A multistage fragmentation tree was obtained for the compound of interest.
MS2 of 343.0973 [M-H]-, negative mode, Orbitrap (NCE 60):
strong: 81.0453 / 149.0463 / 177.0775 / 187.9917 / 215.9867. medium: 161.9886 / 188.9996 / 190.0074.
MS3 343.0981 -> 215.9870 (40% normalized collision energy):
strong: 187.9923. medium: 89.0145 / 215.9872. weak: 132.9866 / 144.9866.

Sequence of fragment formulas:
C15H15N6O2S- -(C6H13N3)-> C9H2N3O2S-
formula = C15H16N6O2S
smiles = CCn1nc(C)cc1C(=O)Nc1nc(-c2c[nH]c(C(N)=O)c2)cs1
